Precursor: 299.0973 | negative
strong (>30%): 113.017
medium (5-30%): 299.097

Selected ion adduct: [M-H]-
Based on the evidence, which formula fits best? C15H16N4OS
Main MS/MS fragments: 113.017 C4H5N2S-
Substructure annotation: urea; benzene ring; indole; thiazole
Suggested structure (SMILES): CCn1cc(NC(=O)Nc2nc(C)cs2)c2ccccc21
MS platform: Orbitrap ID-X
Energy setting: NCE 15
